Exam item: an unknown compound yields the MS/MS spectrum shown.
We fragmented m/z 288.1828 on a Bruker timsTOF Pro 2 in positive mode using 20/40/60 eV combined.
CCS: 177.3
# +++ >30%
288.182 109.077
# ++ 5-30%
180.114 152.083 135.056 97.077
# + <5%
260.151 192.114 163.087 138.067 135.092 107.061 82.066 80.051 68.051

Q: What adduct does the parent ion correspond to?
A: [M+H]+
Q: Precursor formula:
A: C15H22N5O+
Q: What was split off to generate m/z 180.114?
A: C6H8N2
Q: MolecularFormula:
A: C15H21N5O
Q: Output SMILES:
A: Cc1n[nH]c(C)c1CNC(=O)c1c(C2CCC2)cnn1C
